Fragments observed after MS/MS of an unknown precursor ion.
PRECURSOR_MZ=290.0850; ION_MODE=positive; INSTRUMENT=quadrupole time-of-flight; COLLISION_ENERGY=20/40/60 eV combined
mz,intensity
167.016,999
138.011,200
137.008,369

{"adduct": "[M+H-CH3OH]+", "formula": "C16H19NO4S", "groups": "amide, methoxy, furan, thiophene", "smiles": "COCC(NC(=O)c1cc2c(s1)CCOC2)c1ccc(C)o1"}
